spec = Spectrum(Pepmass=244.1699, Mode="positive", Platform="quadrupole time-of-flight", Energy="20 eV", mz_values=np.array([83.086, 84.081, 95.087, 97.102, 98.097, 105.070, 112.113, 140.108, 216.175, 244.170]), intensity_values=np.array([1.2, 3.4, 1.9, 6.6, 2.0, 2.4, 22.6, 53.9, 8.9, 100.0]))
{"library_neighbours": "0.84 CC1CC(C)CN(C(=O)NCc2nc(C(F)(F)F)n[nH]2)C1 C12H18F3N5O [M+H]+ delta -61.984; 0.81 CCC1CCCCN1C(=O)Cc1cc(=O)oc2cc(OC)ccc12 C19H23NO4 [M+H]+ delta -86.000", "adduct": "[M+H-NH3]+", "formula": "C16H24N2O", "smiles": "NCC(C(=O)N1CCCCCCC1)c1ccccc1"}
